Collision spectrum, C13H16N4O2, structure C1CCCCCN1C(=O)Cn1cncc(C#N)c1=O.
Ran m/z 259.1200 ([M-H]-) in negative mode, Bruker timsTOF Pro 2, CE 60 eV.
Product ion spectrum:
[
91.0304 ... 0.051 (C5H3N2-)
92.0258 ... 0.053 (C4H2N3-)
105.0318 ... 0.058
106.0168 ... 1.000 (C5H2N2O-)
117.0218 ... 0.881
118.0426 ... 0.065 (C6H4N3-)
120.0211 ... 0.264 (C5H2N3O-)
143.0365 ... 0.102 (C7H3N4-)
]
